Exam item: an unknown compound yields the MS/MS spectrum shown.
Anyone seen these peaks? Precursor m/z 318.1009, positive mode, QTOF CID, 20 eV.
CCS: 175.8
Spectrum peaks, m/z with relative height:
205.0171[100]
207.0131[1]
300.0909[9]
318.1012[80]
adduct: [M+H]+
formula: C16H16ClN3O2
rdbe: 10
smiles: O=C(c1cnn(-c2ccccc2Cl)c1)N1CC2CC2(CO)C1
